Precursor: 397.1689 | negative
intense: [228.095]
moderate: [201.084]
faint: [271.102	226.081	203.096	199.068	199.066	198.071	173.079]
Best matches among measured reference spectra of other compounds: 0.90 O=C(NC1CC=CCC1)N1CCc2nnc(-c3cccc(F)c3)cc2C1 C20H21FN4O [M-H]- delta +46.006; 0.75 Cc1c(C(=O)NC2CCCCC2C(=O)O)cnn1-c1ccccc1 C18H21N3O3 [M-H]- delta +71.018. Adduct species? [M+HCOO]-. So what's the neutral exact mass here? 352.1699. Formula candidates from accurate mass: C20H21FN4O (+2.2 ppm), C16H29FO5S (-3.6 ppm), C16H27ClF2N2O2 (-6.3 ppm), C19H29ClN2S (-9.4 ppm), C14H25F5O4 (+9.6 ppm); 53 CHNOPSFCl formulas within 10 ppm. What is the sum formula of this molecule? C20H21FN4O. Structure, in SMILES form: O=C(NC1CC=CCC1)N1CCc2nnc(-c3ccc(F)cc3)cc2C1. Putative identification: N-(cyclohex-3-en-1-yl)-3-(4-fluorophenyl)-5H,6H,7H,8H-pyrido[4,3-c]pyridazine-6-carboxamide. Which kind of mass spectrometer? Bruker timsTOF Pro 2. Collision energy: 40 eV. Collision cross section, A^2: 198.5.
